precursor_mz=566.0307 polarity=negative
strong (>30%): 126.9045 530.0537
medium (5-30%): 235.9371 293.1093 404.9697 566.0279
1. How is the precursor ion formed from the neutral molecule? [M+Cl]-
2. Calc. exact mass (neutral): 531.0631
3. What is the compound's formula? C21H21F3IN3O2
4. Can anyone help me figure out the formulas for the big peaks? 530.0537 C21H20F3IN3O2-, 235.9371 C6H4FIN-, 126.9045 I-
5. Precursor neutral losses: ClH (hydrogen chloride) to 530.0537
6. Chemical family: Benzene and substituted derivatives / Benzoic acids and derivatives
7. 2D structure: O=C(c1ccc(F)c(F)c1Nc1ccc(I)cc1F)N1CC(O)(C2CCCCN2)C1
8. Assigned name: Cobimetinib
9. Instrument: Orbitrap ID-X
10. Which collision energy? NCE 15/20/60 merged
